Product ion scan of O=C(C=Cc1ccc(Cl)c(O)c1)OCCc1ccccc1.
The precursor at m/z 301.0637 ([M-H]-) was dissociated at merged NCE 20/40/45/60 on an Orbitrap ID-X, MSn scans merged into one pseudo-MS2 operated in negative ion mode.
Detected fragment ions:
| m/z | rel. int. | ion |
|---|---|---|
| 89.0396 | 11 | C7H5- |
| 117.0346 | 7 | C8H5O- |
| 153.0113 | 25 | C8H6ClO- |
| 161.0243 | 2 | C9H5O3- |
| 178.9904 | 8 | C9H4ClO2- |
| 197.0009 | 100 | C9H6ClO3- |
| 301.0638 | 70 | C17H14ClO3- |
